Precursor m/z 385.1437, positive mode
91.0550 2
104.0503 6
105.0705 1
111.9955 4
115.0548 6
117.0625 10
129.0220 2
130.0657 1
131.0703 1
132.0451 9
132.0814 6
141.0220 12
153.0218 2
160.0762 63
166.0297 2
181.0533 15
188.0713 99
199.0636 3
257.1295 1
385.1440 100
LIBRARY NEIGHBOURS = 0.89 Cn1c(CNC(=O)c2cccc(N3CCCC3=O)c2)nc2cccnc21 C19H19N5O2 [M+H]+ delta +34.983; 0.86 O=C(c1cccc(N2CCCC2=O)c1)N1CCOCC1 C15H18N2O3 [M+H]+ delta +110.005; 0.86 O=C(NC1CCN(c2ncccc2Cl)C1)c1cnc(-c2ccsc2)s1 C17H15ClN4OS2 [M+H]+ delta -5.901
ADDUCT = [M+H]+
CANDIDATE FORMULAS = C10H21F5N6O2S (-0.7 ppm), C20H21ClN4O2 (+2.9 ppm), C15H23F3N2O4S (+8.7 ppm), C14H26ClFN4O3S (-8.8 ppm), C11H22F2N8OS2 (+9.9 ppm); 126 CHNOPSFCl formulas within 10 ppm
FORMULA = C20H21ClN4O2
FRAGMENTS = 188.0713 C11H10NO2+, 181.0533 C9H10ClN2+, 160.0762 C10H10NO+
SMILES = O=C(NC1CCN(c2ncccc2Cl)C1)c1cccc(N2CCCC2=O)c1
INSTRUMENT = Bruker timsTOF Pro 2
COLLISION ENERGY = stepped 20/40/60 eV
CCS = 194.7
